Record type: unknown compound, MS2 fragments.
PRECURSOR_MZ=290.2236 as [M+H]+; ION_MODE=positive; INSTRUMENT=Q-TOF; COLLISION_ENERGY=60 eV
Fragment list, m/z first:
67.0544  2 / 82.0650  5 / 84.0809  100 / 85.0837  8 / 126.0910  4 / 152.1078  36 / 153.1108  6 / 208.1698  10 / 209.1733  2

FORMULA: C17H27N3O
SMILES: Cc1nccn1CC1CCCN1C(=O)CC1CC(C)(C)C1
